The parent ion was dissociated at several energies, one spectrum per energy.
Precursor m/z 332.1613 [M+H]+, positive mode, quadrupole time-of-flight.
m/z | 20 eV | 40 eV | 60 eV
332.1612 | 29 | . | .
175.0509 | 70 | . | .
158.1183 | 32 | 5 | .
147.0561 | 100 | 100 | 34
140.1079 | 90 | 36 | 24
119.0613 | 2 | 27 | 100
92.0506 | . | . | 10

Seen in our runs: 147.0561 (C8H7N2O+) tops the low-energy scan, 119.0613 (C7H7N2+) tops the high-energy scan.
What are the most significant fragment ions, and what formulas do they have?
175.0509 C9H7N2O2+, 158.1183 C8H16NO2+, 147.0561 C8H7N2O+, 140.1079 C8H14NO+, 119.0613 C7H7N2+
What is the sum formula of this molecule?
C17H21N3O4
Connectivity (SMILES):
O=C(O)CCC1CCCCN1C(=O)Cn1c(=O)[nH]c2ccccc21
